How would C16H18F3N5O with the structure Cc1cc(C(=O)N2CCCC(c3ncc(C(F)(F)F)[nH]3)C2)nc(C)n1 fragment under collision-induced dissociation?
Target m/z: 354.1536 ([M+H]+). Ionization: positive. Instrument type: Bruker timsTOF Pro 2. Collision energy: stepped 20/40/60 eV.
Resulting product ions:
66.0348	3
107.0610	23
109.0765	3	C6H9N2+
132.0688	3
157.0581	2
161.0719	6	C9H9N2O+
163.0673	5
168.0500	3
181.0779	33
182.0757	4
183.0735	22
188.0562	3
201.0841	15
203.0799	29	C9H10F3N2+
334.1482	22	C16H18F2N5O+
354.1546	100	C16H19F3N5O+
CCS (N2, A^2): 174.1
